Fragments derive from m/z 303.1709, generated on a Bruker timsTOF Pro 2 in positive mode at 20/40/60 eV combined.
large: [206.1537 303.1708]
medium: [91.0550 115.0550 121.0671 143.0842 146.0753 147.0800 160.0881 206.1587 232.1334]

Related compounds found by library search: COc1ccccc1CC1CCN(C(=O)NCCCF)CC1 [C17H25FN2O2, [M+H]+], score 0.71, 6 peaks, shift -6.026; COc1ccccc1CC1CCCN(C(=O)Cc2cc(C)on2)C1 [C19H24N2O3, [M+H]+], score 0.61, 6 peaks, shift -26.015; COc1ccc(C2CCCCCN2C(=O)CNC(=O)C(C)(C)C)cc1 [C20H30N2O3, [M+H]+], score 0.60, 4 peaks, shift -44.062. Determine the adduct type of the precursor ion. [M+H-NH3]+. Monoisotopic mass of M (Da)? 319.1896. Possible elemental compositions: C17H25N3O3 (+1.8 ppm), C10H22FN9O2 (+6.7 ppm), C17H25F4N (-6.7 ppm); 16 CHNOPSFCl formulas within 10 ppm. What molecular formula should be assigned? C17H25N3O3. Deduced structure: COc1cccc(CC2CCN(C(=O)CCNC(N)=O)CC2)c1.
